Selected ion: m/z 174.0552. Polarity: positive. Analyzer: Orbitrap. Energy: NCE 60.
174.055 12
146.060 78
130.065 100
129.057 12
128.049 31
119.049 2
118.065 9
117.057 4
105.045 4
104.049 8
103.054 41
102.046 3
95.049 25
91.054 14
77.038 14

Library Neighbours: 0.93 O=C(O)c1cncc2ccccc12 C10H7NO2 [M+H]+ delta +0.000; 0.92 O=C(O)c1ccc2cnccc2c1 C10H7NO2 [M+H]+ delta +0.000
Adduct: [M+H]+
Neutral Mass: 173.0477
Formula: C10H7NO2
Precursor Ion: C10H8NO2+
Diagnostic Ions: 77.038 = phenyl
Class: Quinoline carboxylic acids
Name: Quinoline-4-carboxylic acid
Smiles: O=C(O)c1ccnc2ccccc12
